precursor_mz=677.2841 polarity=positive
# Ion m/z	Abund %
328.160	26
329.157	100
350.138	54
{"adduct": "[2M+Na]+", "formula": "C19H21NO4", "instrument": "Bruker timsTOF Pro 2", "collision_energy": "20 eV", "ccs": "242.6"}
